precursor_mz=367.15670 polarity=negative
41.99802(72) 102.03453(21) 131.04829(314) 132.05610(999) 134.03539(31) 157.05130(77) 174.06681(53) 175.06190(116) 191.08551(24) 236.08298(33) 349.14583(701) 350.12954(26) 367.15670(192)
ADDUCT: [M-H]-
FORMULA: C23H20N4O
FRAGMENTS: 349.14583 C23H17N4-; 175.06190 C8H7N4O-; 174.06681 C9H8N3O-; 157.05130 C8H5N4-; 132.05610 C7H6N3-; 131.04829 C7H5N3-; 41.99802 CNO-
NEUTRAL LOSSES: H2O (water) to 349.14583
DIAGNOSTIC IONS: 41.99802 = cyanate
GROUPS: amide; benzene ring; pyridine; imidazole
SMILES: c1cc(C(=O)N2CCc3ccccc3C2c2ccccc2)c2[nH]c(C)nc2n1
INSTRUMENT: Orbitrap ID-X
COLLISION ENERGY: NCE 45
